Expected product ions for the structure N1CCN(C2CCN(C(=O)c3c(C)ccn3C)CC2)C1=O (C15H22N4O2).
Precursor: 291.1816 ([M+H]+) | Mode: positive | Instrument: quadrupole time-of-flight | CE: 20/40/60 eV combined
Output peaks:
strong (>30%): 122.061
medium (5-30%): 94.065 196.109
weak (<5%): 67.054 77.039 93.057 291.182
